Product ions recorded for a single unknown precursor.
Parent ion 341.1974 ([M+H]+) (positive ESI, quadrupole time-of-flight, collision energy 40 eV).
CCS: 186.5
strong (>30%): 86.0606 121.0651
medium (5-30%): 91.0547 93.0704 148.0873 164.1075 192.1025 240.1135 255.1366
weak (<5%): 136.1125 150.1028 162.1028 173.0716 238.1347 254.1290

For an [M+H]+ ion, the uncharged species has mass 341.1974 - 1.0073 = 340.1901 Da.
Note: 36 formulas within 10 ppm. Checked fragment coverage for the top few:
C19H24N4O2 +0.6 ppm, 100%
C14H25ClN8 +3.1 ppm, 100%
C12H21FN10O +5.1 ppm, 100%
C19H24N4O2 or C14H25ClN8? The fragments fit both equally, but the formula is C19H24N4O2 (+0.6 ppm, RDBE 10).
So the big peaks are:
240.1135 C14H14N3O+, loss of C5H11NO
192.1025 C11H14NO2+, loss of C8H11N3
173.0716 C10H9N2O+, loss of C9H16N2O
164.1075 C10H14NO+, loss of C9H11N3O
148.0873 C8H10N3+, loss of C11H15NO2
121.0651 C8H9O+, loss of C11H16N4O
93.0704 C7H9+, loss of C12H16N4O2
91.0547 C7H7+, loss of C12H18N4O2; benzyl/tropylium
86.0606 C4H8NO+, loss of C15H17N3O
Portions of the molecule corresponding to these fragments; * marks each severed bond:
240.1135 *Oc1ccccc1CNc1ccnc(C2(*)CC2)n1
192.1025 *Cc1ccccc1OCC(=O)N(C)C
148.0873 *Nc1ccnc(C2(C)CC2)n1
121.0651 *COc1ccccc1C*
Match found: C19H24N4O2 / c1(CNc2ccnc(C3(C)CC3)n2)ccccc1OCC(=O)N(C)C
